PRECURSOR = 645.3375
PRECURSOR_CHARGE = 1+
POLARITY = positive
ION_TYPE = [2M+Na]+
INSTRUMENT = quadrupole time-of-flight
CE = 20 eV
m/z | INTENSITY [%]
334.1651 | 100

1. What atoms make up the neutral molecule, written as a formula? C17H21N5O
2. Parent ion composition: C34H42N10NaO2+
